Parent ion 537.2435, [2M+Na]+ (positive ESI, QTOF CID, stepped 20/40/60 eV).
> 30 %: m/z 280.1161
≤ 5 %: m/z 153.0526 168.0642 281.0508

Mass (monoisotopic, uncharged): 257.1263. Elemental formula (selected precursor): C24H38N2NaO10+. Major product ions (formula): 280.1161 C12H19NNaO5+; 153.0526 C6H10NaO3+. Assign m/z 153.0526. C6H10NaO3+. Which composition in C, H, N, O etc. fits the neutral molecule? C12H19NO5. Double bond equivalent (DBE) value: 4. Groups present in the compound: carboxylic acid; amide; alcohol; piperidine. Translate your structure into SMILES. CC1(C(=O)N2CCCC(O)(C(=O)O)C2)CCCO1.
